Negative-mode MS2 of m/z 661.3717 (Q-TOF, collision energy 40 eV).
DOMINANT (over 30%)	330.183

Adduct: [2M-H]-
Give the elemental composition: C18H25N3O3
Annotate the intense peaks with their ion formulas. 330.183 C18H24N3O3-
